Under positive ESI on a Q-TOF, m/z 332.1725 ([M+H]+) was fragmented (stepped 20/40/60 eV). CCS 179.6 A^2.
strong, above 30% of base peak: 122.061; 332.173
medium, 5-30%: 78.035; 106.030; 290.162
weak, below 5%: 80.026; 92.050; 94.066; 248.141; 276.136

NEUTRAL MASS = 331.1644
PRECURSOR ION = C16H22N5O3+
FRAGMENTS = 290.162 C14H20N5O2+; 122.061 C7H8NO+; 106.030 C6H4NO+; 78.035 C5H4N+
FORMULA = C16H21N5O3
SMILES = COc1ccc(CN2CCC(NC(C)=O)(c3nc(C)no3)C2)nc1
